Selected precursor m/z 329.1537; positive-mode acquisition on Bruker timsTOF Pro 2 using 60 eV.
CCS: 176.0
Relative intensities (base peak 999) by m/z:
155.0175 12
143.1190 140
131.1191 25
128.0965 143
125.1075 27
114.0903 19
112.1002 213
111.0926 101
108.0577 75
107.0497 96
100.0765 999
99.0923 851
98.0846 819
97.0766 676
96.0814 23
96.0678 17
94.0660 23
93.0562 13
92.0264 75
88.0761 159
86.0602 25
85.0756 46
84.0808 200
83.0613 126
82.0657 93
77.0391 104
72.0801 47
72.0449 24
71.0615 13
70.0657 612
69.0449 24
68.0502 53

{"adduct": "[M+H]+", "neutral_mass": "328.1457", "precursor_ion": "C15H25N2O4S+", "diagnostic_ions": "77.0391 = phenyl", "formula": "C15H24N2O4S", "groups": "alcohol, methoxy, tertiary amine, benzene ring, piperazine", "smiles": "COc1cccc(S(=O)(=O)CCN2CCN(CCO)CC2)c1"}
